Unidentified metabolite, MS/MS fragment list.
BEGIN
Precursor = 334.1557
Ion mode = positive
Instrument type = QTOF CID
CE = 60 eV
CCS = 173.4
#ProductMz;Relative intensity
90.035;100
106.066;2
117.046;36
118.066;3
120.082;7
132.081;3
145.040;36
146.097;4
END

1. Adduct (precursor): [M+H]+
2. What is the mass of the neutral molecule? 333.1477
3. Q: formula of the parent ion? C20H20N3O2+
4. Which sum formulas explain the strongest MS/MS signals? 146.097 C10H12N+, 145.040 C8H5N2O+, 120.082 C8H10N+, 117.046 C7H5N2+, 90.035 C6H4N+
5. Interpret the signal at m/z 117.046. C7H5N2+
6. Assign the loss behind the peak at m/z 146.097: C10H8N2O2
7. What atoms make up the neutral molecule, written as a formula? C20H19N3O2
8. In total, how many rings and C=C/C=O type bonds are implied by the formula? 13
9. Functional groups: amide, benzene ring
10. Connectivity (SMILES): CC1CCCN(C(=O)c2n[nH]c(=O)c3ccccc23)c2ccccc21
